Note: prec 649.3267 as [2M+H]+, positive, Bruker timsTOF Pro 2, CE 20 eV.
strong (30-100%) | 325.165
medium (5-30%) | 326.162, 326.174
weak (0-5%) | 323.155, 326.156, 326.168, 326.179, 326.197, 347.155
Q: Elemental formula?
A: C18H20N4O2
Q: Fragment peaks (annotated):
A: 325.165 C18H21N4O2+
